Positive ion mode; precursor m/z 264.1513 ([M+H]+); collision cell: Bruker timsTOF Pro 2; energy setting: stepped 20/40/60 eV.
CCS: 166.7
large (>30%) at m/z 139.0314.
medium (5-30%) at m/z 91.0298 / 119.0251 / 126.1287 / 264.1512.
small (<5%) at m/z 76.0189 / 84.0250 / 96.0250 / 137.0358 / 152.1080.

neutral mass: 263.1434
precursor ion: C14H19FN3O+
fragments: 139.0314 C6H4FN2O+; 126.1287 C8H16N+; 119.0251 C6H3N2O+
formula: C14H18FN3O
rdbe: 7
groups: urea, pyridine, pyrrolidine, aryl fluoride
smiles: C1(C2CCC2)CCN(C(=O)Nc2ccc(F)nc2)C1
